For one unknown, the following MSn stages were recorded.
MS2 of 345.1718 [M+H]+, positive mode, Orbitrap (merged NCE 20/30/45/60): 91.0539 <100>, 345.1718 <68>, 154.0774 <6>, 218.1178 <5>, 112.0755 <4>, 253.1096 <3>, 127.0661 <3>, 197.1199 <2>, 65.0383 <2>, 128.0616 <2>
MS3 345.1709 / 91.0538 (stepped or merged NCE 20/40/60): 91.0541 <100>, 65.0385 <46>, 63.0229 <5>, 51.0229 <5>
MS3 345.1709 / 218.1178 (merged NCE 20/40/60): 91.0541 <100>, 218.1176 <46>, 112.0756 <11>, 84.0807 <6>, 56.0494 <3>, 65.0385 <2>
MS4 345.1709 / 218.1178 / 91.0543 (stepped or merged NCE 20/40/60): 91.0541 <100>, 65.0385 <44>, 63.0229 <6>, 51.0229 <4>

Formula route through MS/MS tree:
C18H22FN4O2+, minus C11H15FN4O2 gives C7H7+
C18H22FN4O2+, minus C5H6FN3 gives C13H16NO2+, minus C6H9NO2 gives C7H7+
{"formula": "C18H21FN4O2", "smiles": "C1CN(C(=O)COCc2ccccc2)CCN1c1ncnc(C)c1F"}
